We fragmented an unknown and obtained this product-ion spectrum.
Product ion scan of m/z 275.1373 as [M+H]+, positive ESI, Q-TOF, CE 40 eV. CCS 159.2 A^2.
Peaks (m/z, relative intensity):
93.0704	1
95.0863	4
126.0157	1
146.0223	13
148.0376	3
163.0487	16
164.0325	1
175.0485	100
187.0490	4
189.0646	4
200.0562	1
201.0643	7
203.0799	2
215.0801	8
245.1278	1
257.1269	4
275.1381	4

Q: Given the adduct [M+H]+, what is the neutral mass? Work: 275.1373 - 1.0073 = 274.1300 Da.
formula_candidates=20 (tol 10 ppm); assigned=C13H17F3N2O; error=+2.6 ppm; rdbe=5
Reading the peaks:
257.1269 C13H16F3N2+, loss of water (H2O)
215.0801 C10H10F3N2+, loss of C3H8O
201.0643 C9H8F3N2+, loss of C4H10O
189.0646 C8H8F3N2+, loss of C5H10O
187.0490 C8H6F3N2+, loss of C5H12O
175.0485 C7H6F3N2+, loss of C6H12O
163.0487 C6H6F3N2+, loss of C7H12O
146.0223 C6H3F3N+, loss of C7H15NO
95.0863 C7H11+, loss of C6H7F3N2O
Solution: {6-methyl-1-[5-(trifluoromethyl)pyridin-2-yl]piperidin-3-yl}methanol (C13H17F3N2O), SMILES CC1CCC(CO)CN1c1ccc(C(F)(F)F)cn1.
